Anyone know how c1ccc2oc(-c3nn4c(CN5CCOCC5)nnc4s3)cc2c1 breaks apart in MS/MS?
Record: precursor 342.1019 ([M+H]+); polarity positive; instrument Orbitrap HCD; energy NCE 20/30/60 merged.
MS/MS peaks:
# Mass	Rel. Int.	Ion
56.0492	5	C3H6N+
70.0648	6	C4H8N+
72.0804	3	C4H10N+
100.0753	100	C5H10NO+
131.0600	8
181.0645	3
255.0336	2	C12H7N4OS+
342.1015	12	C16H16N5O2S+
